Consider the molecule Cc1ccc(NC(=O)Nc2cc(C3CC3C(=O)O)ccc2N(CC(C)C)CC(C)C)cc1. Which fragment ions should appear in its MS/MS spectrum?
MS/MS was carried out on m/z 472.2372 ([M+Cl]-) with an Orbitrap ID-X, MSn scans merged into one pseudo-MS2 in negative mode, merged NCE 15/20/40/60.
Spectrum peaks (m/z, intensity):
over 30%:
329.1856 [C19H25N2O3-] 436.2591 [C26H34N3O3-]
5 to 30%:
41.9983 [CNO-] 303.2063 [C18H27N2O2-]
up to 5%:
89.0240 203.1546 [C13H19N2-] 227.1184 [C14H15N2O-]
